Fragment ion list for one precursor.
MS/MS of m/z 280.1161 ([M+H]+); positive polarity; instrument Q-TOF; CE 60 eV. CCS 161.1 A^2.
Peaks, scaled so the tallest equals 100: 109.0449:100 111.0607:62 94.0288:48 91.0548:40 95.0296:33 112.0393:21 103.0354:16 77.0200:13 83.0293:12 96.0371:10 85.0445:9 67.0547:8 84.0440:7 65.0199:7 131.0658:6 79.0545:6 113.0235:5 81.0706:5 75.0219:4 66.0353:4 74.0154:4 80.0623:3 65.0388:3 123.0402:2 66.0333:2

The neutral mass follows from [M+H]+ as 280.1161 - 1.0073 = 279.1088 Da.
Accurate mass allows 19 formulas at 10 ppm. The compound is C12H16F3NO3 (+2.1 ppm, 4 rings plus double bonds).
Reading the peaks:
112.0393 C5H6NO2+, loss of C7H11F3O
111.0607 C7H8F+, loss of C5H9F2NO3
109.0449 C7H6F+, loss of C5H11F2NO3
103.0354 C5H5F2+, loss of C7H12FNO3
96.0371 C6H5F+, loss of C6H12F2NO3
94.0288 C5H4NO+, loss of C7H13F3O2
85.0445 C5H6F+, loss of C7H11F2NO3
83.0293 C5H4F+, loss of C7H13F2NO3
77.0200 C3H3F2+, loss of C9H14FNO3
Fragment-to-structure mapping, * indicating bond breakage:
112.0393 *NC(=O)C1CC1C(*)=O
Annotation: O=C(O)C1CC1C(=O)NC1CCCC(C(F)(F)F)C1, C12H16F3NO3
